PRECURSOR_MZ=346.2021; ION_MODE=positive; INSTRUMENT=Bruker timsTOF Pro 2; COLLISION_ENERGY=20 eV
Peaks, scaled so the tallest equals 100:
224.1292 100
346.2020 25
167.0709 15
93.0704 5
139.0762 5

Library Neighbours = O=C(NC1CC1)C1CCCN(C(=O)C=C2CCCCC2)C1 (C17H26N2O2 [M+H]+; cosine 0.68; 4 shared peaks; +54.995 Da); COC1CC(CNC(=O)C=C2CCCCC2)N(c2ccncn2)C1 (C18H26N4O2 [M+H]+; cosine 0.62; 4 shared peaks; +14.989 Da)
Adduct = [M+H]+
Neutral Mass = 345.1940
Candidate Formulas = C20H27NO4 (+2.4 ppm), C14H28N5O3P (+5.4 ppm), C13H24FN7O3 (+6.8 ppm); 27 CHNOPSFCl formulas within 10 ppm
Formula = C20H27NO4
Smiles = Cc1cccc(C)c1OCC(C)NC(=O)C12CCC(C(=O)O)(CC1)C2
